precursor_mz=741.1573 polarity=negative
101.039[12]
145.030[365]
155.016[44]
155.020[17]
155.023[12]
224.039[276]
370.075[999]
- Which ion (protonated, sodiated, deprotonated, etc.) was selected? [2M-H]-
- Elemental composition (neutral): C19H17NO5S
- Can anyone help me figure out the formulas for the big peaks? 370.075 C19H16NO5S-, 224.039 C10H10NO3S-, 155.016 C7H7O2S-, 145.030 C9H5O2-
- Rings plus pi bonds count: 12
- Can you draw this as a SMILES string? c1cc(C(C)NC(=O)c2cc(=O)c3ccccc3o2)ccc1S(C)(=O)=O
- MS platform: Bruker timsTOF Pro 2
- Which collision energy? stepped 20/40/60 eV
- Collision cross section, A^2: 258.6
